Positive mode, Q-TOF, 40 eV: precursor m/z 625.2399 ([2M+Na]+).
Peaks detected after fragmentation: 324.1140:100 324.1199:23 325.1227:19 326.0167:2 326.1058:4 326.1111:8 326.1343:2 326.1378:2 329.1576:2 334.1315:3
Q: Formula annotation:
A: C16H19N3OS
Q: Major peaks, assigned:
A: 324.1140 C16H19N3NaOS+
